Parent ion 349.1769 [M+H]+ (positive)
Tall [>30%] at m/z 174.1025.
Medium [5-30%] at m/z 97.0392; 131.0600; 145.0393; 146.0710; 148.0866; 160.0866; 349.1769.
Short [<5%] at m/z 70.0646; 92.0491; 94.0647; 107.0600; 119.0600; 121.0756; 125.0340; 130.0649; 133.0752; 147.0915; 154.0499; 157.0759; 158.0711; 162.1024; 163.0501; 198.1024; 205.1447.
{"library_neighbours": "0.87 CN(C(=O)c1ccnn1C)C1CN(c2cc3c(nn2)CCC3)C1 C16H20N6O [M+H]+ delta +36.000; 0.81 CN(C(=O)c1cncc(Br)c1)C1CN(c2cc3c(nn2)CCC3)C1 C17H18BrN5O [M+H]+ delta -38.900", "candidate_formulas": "C19H20N6O (-0.7 ppm), C18H24N2O5 (+3.2 ppm), C12H26F2N2O7 (-3.4 ppm), C15H28ClF3O3 (+4.9 ppm); 27 CHNOPSFCl formulas within 5 ppm", "formula": "C19H20N6O", "precursor_ion": "C19H21N6O+", "fragments": "205.1447 C11H17N4+; 174.1025 C10H12N3+; 160.0866 C9H10N3+; 148.0866 C8H10N3+; 146.0710 C8H8N3+; 145.0393 C8H5N2O+; 131.0600 C8H7N2+; 119.0600 C7H7N2+", "name": "N-(1-{5H,6H,7H-cyclopenta[c]pyridazin-3-yl}azetidin-3-yl)-N-methyl-1H-indazole-3-carboxamide", "smiles": "CN(C(=O)c1n[nH]c2ccccc12)C1CN(c2cc3c(nn2)CCC3)C1", "instrument": "Orbitrap ID-X", "collision_energy": "60% (normalized)"}
